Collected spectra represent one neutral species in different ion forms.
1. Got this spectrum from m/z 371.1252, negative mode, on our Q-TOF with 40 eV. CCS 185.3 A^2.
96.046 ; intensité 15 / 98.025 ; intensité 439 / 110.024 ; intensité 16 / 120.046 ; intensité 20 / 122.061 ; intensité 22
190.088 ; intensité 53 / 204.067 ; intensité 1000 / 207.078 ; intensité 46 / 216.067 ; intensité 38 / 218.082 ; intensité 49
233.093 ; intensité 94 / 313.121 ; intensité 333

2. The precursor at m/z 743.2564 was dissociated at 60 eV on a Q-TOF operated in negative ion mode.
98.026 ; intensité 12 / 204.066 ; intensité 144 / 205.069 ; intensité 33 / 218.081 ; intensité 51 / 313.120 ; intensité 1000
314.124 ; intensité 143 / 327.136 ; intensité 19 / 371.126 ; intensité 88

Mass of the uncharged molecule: 372.1325 from 371.1252 as [M-H]-, 372.1318 from 743.2564 as [2M-H]-.
1. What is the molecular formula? C19H20N2O6
2. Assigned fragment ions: from the [2M-H]- precursor, 371.126 C19H19N2O6-; 313.120 C17H17N2O4-; 218.081 C12H12NO3-; 204.066 C11H10NO3-
3. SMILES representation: O=C(O)COc1cccc(CNC(=O)C2CC(=O)N(Cc3ccco3)C2)c1
